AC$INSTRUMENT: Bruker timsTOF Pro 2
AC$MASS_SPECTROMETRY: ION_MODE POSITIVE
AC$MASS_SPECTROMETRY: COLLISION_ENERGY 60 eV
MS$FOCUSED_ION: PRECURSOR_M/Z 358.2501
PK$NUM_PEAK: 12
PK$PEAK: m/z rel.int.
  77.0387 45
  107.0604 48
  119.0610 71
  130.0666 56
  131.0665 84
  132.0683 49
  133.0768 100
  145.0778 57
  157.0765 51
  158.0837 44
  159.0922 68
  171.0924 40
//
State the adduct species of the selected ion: [M+H]+
MONOISOTOPIC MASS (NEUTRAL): 357.2416
How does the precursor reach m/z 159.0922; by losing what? C11H21NO2
Best-fit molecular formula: C21H31N3O2
Compound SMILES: COCCn1nccc1C12CCC(C1)C2C(=O)NCCC1=CCCCC1
